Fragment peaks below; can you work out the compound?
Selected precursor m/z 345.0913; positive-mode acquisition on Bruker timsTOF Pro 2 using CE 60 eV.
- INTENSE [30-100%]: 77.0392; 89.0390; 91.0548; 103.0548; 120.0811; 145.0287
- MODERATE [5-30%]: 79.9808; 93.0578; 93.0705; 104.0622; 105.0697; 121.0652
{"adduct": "[M+H]+", "neutral_mass": "344.0831", "precursor_ion": "C17H17N2O4S+", "fragments": "145.0287 C9H5O2+; 120.0811 C8H10N+; 103.0548 C8H7+; 91.0548 C7H7+; 89.0390 C7H5+", "diagnostic_ions": "91.0548 = benzyl/tropylium; 77.0392 = phenyl", "formula": "C17H16N2O4S", "rdbe": "11", "groups": "amide; sulfonamide; benzene ring; furan", "smiles": "CC(NC(=O)c1cc2ccccc2o1)c1ccc(S(N)(=O)=O)cc1"}
